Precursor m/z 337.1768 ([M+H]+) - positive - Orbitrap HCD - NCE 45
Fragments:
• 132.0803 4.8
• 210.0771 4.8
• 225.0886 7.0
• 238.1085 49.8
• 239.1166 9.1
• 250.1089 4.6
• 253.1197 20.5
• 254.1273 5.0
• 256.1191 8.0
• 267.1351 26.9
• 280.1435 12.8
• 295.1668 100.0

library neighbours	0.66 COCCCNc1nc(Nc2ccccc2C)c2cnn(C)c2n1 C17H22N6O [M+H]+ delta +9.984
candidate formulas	C18H28N2S2 (+0.4 ppm), C18H20N6O (-1.0 ppm), C17H30ClFOS (+1.6 ppm), C23H22F2 (+1.7 ppm); 19 CHNOPSFCl formulas within 5 ppm
formula	C18H20N6O
fragments	295.1668 C16H19N6+; 267.1351 C14H15N6+; 253.1197 C13H13N6+; 238.1085 C13H12N5+; 210.0771 C11H8N5+
rdbe	12
smiles	CCn1cnc2c(Nc3ccc(N(C(C)=O)C4CC4)cc3)ncnc21
